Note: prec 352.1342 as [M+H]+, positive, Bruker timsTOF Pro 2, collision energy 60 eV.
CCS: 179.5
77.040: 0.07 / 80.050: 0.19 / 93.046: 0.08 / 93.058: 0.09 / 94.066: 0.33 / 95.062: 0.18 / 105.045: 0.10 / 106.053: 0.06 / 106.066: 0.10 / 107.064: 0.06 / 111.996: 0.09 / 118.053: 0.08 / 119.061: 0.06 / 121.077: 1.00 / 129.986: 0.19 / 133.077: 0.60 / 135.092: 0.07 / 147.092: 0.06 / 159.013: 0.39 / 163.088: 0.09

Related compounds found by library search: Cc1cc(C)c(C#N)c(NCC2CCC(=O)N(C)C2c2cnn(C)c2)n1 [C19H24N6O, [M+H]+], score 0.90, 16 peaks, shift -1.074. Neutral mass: 351.1262. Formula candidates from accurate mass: C16H19ClFN5O (+2.0 ppm), C16H22ClN5S (-4.3 ppm), C13H25N3O4S2 (-4.9 ppm); 73 CHNOPSFCl formulas within 10 ppm. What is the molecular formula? C16H19ClFN5O. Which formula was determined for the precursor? C16H20ClFN5O+. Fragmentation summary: 159.013 C6H5ClFN2+; 147.092 C9H11N2+; 129.986 C5H2ClFN+; 119.061 C7H7N2+; 105.045 C6H5N2+. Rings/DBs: 9. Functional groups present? lactam; pyridine; pyrazole; aryl fluoride; aryl chloride. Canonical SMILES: C1CC(CNc2ncc(Cl)cc2F)C(c2cnn(C)c2)N(C)C1=O. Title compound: (5R,6S)-5-{[(5-chloro-3-fluoropyridin-2-yl)amino]methyl}-1-methyl-6-(1-methyl-1H-pyrazol-4-yl)piperidin-2-one.
